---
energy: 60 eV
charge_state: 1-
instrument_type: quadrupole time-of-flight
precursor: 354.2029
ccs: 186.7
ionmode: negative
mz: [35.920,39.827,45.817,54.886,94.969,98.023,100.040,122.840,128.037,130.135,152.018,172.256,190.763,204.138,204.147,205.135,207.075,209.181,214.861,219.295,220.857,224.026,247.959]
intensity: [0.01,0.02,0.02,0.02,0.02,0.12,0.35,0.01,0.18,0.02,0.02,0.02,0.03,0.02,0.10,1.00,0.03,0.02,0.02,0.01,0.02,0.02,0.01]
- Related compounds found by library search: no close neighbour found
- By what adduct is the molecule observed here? [M+HCOO]-
- Calculate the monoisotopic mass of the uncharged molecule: 309.2052
- Formulas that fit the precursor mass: C10H28N7O2P (+1.6 ppm), C16H27N3O3 (-1.8 ppm), C14H26F3N3O (+6.1 ppm), C12H31N5S2 (+8.4 ppm), C17H25F2N3 (+9.8 ppm); 15 CHNOPSFCl formulas within 10 ppm
- What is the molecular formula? C16H27N3O3
- Interpreted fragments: 205.135 C12H17N2O-; 100.040 C4H6NO2-; 98.023 C4H4NO2-
- Double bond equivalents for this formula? 5
- Candidate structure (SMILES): NC1(CNC(=O)NC2COCC2O)C2CC3CC(C2)CC1C3
